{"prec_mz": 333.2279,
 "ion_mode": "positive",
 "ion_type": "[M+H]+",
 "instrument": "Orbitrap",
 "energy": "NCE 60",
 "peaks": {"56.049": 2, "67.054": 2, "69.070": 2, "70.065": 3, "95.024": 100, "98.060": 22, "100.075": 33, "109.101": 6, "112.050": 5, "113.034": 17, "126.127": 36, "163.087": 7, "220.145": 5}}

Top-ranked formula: C18H28N4O2. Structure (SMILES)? CC1(C)CCC(NC(=O)c2ccnn2C2CCCC2)(C(N)=O)CC1.
